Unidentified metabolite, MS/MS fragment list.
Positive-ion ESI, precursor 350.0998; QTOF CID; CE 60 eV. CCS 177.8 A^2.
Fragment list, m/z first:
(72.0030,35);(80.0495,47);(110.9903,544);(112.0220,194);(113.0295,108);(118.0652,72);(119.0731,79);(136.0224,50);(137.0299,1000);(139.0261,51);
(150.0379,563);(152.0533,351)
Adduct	[M+H]+
Formula	C16H19N3O2S2
Smiles	Cc1csc(C(NC(=O)C(C)NC(=O)c2cccs2)C2CC2)n1
